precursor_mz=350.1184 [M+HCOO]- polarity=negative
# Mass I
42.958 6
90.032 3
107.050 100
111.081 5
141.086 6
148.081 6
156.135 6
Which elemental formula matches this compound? C15H19N3O2S
MS2 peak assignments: 107.050 C7H7O-
Inferred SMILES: CC(C)(C)c1nnc(CNC(=O)Cc2cccc(O)c2)s1
Best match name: N-[(5-tert-butyl-1,3,4-thiadiazol-2-yl)methyl]-2-(3-hydroxyphenyl)acetamide
MS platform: Bruker timsTOF Pro 2
Energy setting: 20/40/60 eV combined
Collision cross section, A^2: 264.2
